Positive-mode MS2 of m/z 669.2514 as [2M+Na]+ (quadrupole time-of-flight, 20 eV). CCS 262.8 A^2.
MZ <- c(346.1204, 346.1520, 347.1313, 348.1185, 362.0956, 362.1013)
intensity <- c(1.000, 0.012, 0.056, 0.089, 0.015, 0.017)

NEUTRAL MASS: 323.1304
FORMULA: C15H21N3O3S
